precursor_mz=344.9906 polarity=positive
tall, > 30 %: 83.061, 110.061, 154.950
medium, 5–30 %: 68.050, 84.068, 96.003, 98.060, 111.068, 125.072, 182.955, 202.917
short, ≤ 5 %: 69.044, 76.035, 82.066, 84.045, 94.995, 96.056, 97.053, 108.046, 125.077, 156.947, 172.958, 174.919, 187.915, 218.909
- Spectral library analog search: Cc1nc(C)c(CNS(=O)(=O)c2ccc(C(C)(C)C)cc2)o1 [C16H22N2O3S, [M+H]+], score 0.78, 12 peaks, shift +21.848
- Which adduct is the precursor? [M+H]+
- From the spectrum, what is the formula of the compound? C12H13BrN2O3S
- Number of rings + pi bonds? 7
- Which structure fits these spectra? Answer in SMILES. Cc1nc(C)c(CNS(=O)(=O)c2ccc(Br)cc2)o1
- Instrument: Bruker timsTOF Pro 2
- Collision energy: 60 eV
- Collision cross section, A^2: 169.6
